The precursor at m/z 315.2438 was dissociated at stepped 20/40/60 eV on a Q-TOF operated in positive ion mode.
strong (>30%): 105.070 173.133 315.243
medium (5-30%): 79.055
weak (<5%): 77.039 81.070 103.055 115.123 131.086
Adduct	[M+H]+
Neutral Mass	314.2358
Formula	C20H30N2O
Smiles	Cc1cccc(C2(C(=O)N3CCC(C)(CN)C3)CCCCC2)c1
